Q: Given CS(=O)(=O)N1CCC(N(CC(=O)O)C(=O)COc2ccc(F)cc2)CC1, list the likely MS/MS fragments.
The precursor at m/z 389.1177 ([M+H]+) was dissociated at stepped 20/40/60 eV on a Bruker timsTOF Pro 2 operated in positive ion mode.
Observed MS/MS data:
84.0821 : 33
95.0301 : 7
97.0456 : 4
108.0123 : 14
125.0404 : 9
128.0714 : 8
134.0276 : 4
160.0440 : 16
162.0592 : 100
228.0677 : 7
249.0912 : 16
389.1193 : 14
CCS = 190.3
